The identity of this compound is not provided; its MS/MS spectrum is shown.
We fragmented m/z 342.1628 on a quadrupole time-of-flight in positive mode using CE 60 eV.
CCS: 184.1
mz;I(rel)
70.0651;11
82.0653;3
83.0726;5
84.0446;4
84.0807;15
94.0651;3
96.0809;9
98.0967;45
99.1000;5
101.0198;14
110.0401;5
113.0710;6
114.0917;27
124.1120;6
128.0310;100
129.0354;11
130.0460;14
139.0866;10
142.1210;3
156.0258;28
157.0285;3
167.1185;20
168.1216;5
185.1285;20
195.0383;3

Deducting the [M+H]+ adduct from the precursor gives 342.1628 - 1.0073 = 341.1555 Da.
Formula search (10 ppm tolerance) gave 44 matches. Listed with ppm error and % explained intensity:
C16H21F2N3O3 +1.2 ppm, 97%
C11H19N9O4 -1.4 ppm, 94%
C10H22F2N7O2P +4.3 ppm, 91%
C9H18F3N9O2 +5.8 ppm, 91%
C12H17F2N9O +9.1 ppm, 94%
Anyone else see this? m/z 110.0401 fits C6H5FN+ from C16H21F2N3O3 but nothing from C11H19N9O4.
Top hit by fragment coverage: C16H21F2N3O3 [+1.2 ppm, RDBE 7]
Explained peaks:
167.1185 C9H15N2O+, loss of C7H7F2NO2
156.0258 C7H4F2NO+, loss of C9H18N2O2
128.0310 C6H4F2N+, loss of C10H18N2O3
114.0917 C6H12NO+, loss of C10H10F2N2O2
98.0967 C6H12N+, loss of C10H10F2N2O3
Assign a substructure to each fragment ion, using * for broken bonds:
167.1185 *C(=O)NCCCN1CCC(*)CC1
156.0258 *C(=O)Nc1ccc(F)c(F)c1
128.0310 *Nc1ccc(F)c(F)c1
114.0917 *CN1CCC(O)CC1
Structure: O=C(NCCCN1CCC(O)CC1)C(=O)Nc1ccc(F)c(F)c1 (C16H21F2N3O3).
